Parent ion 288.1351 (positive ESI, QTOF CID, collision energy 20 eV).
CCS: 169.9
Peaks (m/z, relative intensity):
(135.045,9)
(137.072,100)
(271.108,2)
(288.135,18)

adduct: [M+H]+
candidate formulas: C12H18FN3O4 (-1.1 ppm), C12H24ClF2NS (-2.7 ppm), C15H17N3O3 (+2.9 ppm), C13H19F2N3S (+3.7 ppm); 28 CHNOPSFCl formulas within 10 ppm
formula: C15H17N3O3
diagnostic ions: 135.045 = methylenedioxybenzyl or methoxybenzoyl
smiles: COc1cccc(C(=O)NCc2cc3n(n2)CCCO3)c1
